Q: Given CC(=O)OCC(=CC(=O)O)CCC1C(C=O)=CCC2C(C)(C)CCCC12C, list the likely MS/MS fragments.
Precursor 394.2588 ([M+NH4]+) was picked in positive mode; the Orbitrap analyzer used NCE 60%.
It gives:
157.1008 (39), 147.0801 (43), 145.1008 (46), 131.0852 (45), 123.1164 (42), 119.0852 (56), 117.0696 (39), 109.1008 (46), 105.0695 (73), 95.0851 (79), 81.0695 (100), 69.0695 (82)
